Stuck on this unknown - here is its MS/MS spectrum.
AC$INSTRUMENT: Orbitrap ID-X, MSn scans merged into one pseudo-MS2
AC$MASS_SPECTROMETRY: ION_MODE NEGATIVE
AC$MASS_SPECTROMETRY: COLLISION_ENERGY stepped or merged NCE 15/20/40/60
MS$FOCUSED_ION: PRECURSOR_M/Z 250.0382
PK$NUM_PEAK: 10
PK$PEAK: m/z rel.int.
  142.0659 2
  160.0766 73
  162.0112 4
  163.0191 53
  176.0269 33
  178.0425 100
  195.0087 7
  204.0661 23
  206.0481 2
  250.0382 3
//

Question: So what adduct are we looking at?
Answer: [M-H]-
Question: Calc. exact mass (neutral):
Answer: 251.0462
Question: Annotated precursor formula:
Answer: C11H9ClN3O2-
Question: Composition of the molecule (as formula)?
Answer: C11H10ClN3O2
Question: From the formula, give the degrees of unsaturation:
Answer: 8
Question: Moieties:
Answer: carboxylic acid, benzene ring, aryl chloride
Question: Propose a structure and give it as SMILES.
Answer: Cc1c(CC(=O)O)nnn1-c1cccc(Cl)c1
